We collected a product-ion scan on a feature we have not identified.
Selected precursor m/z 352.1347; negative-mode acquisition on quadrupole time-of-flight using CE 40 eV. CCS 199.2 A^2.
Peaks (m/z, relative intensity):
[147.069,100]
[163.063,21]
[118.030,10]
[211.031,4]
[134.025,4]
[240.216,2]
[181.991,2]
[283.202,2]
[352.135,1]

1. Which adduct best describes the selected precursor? [M-H]-
2. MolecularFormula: C16H23N3O4S
3. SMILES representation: CCC(=O)Nc1ccc(S(=O)(=O)N2CCN(C)C(=O)C2(C)C)cc1
